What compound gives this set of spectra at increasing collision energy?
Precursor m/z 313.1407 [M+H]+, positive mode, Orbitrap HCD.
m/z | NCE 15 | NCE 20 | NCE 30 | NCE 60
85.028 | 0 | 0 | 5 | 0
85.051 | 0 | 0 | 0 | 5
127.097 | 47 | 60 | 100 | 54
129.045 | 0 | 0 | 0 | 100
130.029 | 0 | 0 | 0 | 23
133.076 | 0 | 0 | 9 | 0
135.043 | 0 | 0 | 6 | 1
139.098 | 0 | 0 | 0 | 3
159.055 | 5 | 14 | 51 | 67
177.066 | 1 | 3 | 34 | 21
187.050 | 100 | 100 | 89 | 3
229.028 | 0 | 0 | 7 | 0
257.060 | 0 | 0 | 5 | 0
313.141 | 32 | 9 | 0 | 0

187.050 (C10H7N2O2+) dominates at low energy and 129.045 (C8H5N2+) at high energy.
Exercise: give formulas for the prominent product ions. 187.050 C10H7N2O2+; 159.055 C9H7N2O+; 130.029 C8H4NO+; 129.045 C8H5N2+. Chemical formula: C15H16N6O2. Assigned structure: CC(C)c1nc(NC(=O)Cn2cnc3ccccc3c2=O)n[nH]1. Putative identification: N-(5-isopropyl-1H-1,2,4-triazol-3-yl)-2-(4-oxo-3(4H)-quinazolinyl)acetamide.
